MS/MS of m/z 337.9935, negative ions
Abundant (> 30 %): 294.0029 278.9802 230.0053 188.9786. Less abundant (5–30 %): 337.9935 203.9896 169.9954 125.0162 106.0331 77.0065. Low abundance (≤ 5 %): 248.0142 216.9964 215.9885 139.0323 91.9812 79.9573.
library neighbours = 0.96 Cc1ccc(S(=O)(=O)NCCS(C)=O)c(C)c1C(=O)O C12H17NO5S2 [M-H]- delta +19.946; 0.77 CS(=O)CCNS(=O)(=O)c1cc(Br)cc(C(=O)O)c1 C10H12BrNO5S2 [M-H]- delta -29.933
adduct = [M-H]-
formula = C11H14ClNO5S2
fragments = 294.0029 C10H13ClNO3S2-; 230.0053 C9H9ClNO2S-; 188.9786 C7H6ClO2S-
smiles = Cc1c(C(=O)O)cc(Cl)cc1S(=O)(=O)NCC[S+](C)[O-]
name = 5-chloro-3-[(2-methanesulfinylethyl)sulfamoyl]-2-methylbenzoic acid
instrument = Bruker timsTOF Pro 2
collision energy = 20/40/60 eV combined
ccs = 165.6
